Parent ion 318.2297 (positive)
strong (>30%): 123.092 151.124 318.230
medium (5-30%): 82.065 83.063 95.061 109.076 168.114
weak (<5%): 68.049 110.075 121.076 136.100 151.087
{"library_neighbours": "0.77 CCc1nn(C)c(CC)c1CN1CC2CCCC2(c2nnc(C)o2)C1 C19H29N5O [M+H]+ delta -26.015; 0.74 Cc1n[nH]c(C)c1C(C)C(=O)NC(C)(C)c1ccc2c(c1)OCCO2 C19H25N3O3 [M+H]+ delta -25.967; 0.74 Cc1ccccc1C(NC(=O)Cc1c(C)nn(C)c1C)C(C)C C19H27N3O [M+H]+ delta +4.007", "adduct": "[M+H]+", "neutral_mass": "317.2216", "candidate_formulas": "C15H32N3O2P (-2.5 ppm), C17H27N5O (+2.7 ppm), C16H32ClN3O (-3.0 ppm), C14H31N5OS (-7.9 ppm); 8 CHNOPSFCl formulas within 10 ppm", "formula": "C17H27N5O", "fragments": "168.114 C8H14N3O+; 151.124 C9H15N2+; 123.092 C7H11N2+; 109.076 C6H9N2+; 95.061 C5H7N2+", "name": "N-[2,2-dimethyl-1-(1-methyl-1H-pyrazol-4-yl)propyl]-2-(1,3,5-trimethyl-1H-pyrazol-4-yl)acetamide", "smiles": "Cc1nn(C)c(C)c1CC(=O)NC(c1cnn(C)c1)C(C)(C)C", "instrument": "Bruker timsTOF Pro 2", "collision_energy": "stepped 20/40/60 eV", "ccs": "185.5"}
